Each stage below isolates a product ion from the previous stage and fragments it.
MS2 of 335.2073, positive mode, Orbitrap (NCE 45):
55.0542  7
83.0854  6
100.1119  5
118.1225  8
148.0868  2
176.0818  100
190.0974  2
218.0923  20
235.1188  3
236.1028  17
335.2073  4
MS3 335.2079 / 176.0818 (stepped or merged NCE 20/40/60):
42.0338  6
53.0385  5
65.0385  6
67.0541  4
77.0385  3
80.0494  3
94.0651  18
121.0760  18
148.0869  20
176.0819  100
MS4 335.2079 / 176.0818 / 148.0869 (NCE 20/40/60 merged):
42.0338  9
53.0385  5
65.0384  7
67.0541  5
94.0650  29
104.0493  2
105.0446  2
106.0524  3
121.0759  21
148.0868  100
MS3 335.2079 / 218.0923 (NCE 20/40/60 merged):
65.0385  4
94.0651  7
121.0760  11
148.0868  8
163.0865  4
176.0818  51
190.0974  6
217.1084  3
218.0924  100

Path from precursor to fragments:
C17H27N4O3+, minus C8H17NO2 gives C9H10N3O+, minus CO gives C8H10N3+
C17H27N4O3+, minus C6H15NO gives C11H12N3O2+
adduct	[M+H]+
formula	C17H26N4O3
smiles	CCC(C)C(CO)NC(=O)CCc1c(C)nc2cc(=O)[nH]n2c1C
